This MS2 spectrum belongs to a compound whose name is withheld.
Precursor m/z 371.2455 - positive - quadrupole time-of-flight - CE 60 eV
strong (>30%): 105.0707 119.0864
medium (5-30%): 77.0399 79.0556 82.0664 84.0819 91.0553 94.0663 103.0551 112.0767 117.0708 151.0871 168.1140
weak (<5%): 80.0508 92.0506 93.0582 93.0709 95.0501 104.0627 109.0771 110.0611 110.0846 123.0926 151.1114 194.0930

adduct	[M+H]+
precursor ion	C21H31N4O2+
fragments	168.1140 C8H14N3O+, 112.0767 C6H10NO+, 105.0707 C8H9+, 91.0553 C7H7+, 84.0819 C5H10N+
diagnostic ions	91.0553 = benzyl/tropylium; 84.0819 = tetrahydropyridinium (piperidine type); 77.0399 = phenyl
formula	C21H30N4O2
rdbe	9
smiles	Cc1cccc(C(NC(=O)N2CCC(c3nc(C)no3)CC2)C(C)(C)C)c1
